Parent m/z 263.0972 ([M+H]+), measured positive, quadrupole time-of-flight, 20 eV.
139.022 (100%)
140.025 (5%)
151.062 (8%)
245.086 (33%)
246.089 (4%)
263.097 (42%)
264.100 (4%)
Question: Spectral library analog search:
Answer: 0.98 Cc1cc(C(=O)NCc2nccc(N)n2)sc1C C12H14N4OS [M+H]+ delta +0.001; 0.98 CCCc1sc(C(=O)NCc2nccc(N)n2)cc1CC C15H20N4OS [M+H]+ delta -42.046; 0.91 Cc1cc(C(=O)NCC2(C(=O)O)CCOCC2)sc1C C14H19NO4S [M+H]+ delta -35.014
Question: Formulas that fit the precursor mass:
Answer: C7H9F3N8 (-1.2 ppm), C8H17ClF2N2O3 (+1.3 ppm), C17H11FN2 (-2.7 ppm), C12H14N4OS (+4.2 ppm), C9H12F2N4O3 (+8.3 ppm); 24 CHNOPSFCl formulas within 10 ppm
Question: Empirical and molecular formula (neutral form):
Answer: C12H14N4OS
Question: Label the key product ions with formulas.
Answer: 245.086 C12H13N4S+, 151.062 C6H7N4O+, 139.022 C7H7OS+
Question: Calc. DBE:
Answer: 8
Question: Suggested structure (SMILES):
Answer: CCc1ccc(C(=O)NCc2nccc(N)n2)s1
